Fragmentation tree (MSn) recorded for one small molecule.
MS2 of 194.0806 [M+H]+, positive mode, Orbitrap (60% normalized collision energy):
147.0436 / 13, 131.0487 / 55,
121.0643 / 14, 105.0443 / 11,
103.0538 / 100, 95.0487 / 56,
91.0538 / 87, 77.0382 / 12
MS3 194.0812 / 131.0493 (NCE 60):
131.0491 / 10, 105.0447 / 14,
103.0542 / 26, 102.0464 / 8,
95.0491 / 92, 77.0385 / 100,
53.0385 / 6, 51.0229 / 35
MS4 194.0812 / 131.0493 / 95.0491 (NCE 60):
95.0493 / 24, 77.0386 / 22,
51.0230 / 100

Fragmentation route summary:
C10H12NO3+, minus CH5NO2 gives C9H7O+, minus C3 gives C6H7O+
Which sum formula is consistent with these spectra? C10H11NO3. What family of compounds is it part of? Organic acids and derivatives / Carboxylic acids and derivatives. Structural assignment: NC1(C(=O)O)CCOc2ccccc21.
